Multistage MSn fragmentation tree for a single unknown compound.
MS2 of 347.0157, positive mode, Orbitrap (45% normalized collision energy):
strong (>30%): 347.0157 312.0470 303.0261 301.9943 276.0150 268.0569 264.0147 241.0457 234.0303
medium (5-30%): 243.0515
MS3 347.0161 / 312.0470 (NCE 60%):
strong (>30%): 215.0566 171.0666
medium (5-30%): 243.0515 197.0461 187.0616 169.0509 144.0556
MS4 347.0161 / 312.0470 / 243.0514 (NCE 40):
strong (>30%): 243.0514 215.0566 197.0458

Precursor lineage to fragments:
C12H7ClF3N4O3+, minus Cl gives C12H7F3N4O3+, minus CF3 gives C11H7N4O3+
Ion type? [M+H]+
Formula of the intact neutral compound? C12H6ClF3N4O3
Q: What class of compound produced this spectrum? Organoheterocyclic compounds > Benzimidazoles
Structure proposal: Clc1cc2[nH]c(-n3cc(C(=O)O)cn3)nc2cc1OC(F)(F)F
